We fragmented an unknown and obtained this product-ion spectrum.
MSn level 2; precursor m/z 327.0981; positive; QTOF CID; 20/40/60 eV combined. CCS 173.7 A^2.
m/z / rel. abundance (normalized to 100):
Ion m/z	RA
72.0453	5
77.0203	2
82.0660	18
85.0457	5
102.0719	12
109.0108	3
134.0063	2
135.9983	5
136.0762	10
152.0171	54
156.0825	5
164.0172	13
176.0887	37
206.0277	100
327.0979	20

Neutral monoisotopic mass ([M+H]+): 327.0981 - 1.0073 = 326.0908 Da
Tolerance 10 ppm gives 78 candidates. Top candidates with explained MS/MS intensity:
C15H16F2N2O2S +2.4 ppm, 100%
C11H16F2N2O7 -5.3 ppm, 100%
C12H14F4N2O4 +5.7 ppm, 100%
Spectrum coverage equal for C15H16F2N2O2S and C11H16F2N2O7. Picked C15H16F2N2O2S, +2.4 ppm, RDBE 8.
Reading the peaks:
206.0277 C10H8NO2S+, loss of C5H9F2N
176.0887 C8H12F2NO+, loss of C7H5NOS
136.0762 C8H10NO+, loss of C7H7F2NOS
102.0719 C5H9FN+, loss of C10H8FNO2S
82.0660 C5H8N+, loss of C10H9F2NO2S
Fragmentation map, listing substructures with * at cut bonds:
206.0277 *C(=O)CCn1sc2ccccc2c1=O
176.0887 *CCC(=O)NC1(C)CC(F)(F)C1
Hence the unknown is CC1(NC(=O)CCn2sc3ccccc3c2=O)CC(F)(F)C1, corresponding to C15H16F2N2O2S.
